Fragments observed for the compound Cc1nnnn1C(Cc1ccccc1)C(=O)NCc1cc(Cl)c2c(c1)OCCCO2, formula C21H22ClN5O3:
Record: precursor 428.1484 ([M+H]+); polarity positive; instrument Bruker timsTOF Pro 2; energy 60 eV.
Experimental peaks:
91.054:6 <C7H7+>
105.070:2 <C8H9+>
113.015:6 <C6H6Cl+>
115.056:5 <C9H7+>
125.013:5
133.065:5 <C9H9O+>
154.078:3
157.004:23
167.087:2
169.005:100 <C8H6ClO2+>
179.082:2
184.016:3 <C8H7ClNO2+>
197.038:22
211.085:3
218.086:11
224.013:4 <C10H7ClNO3+>
251.106:2
252.043:20
252.114:7
252.123:4
CCS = 200.4
